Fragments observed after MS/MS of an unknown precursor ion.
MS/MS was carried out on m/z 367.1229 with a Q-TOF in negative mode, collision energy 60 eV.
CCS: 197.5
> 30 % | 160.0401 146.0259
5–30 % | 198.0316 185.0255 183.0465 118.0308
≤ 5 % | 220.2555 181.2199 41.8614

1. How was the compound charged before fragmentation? [M-H]-
2. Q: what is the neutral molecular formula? C19H20N4O2S
3. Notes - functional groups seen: methoxy, tertiary amine, nitrile, benzene ring, thiophene
4. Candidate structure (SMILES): COc1ccc(-c2nc(C#N)c(NCC(c3cccs3)N(C)C)o2)cc1
5. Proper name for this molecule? 5-{[2-(dimethylamino)-2-(thiophen-2-yl)ethyl]amino}-2-(4-methoxyphenyl)-1,3-oxazole-4-carbonitrile
